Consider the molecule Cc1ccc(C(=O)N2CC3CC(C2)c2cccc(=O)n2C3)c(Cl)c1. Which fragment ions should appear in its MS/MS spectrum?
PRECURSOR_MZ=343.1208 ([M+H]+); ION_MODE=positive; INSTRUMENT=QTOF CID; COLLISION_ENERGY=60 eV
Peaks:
+++ (above 30% of base peak): 125.0157, 153.0105
++ (5-30%): 89.0386, 98.9999
+ (below 5%): 117.0582, 160.0757
Collision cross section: 174.2
